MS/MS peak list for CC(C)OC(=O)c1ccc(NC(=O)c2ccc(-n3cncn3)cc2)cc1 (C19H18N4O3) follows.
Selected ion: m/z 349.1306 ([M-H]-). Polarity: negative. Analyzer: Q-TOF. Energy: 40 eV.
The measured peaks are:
68.0263 3 C2H2N3-
75.0244 2 C6H3-
117.0458 7
118.0301 25 C7H4NO-
119.0136 3 C7H3O2-
144.0570 100 C8H6N3-
162.0201 23 C8H4NO3-
236.0831 5
262.0860 19 C17H12NO2-
263.0941 24 C15H11N4O-
307.0842 69 C16H11N4O3-
349.1312 7 C19H17N4O3-
CCS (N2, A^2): 195.2
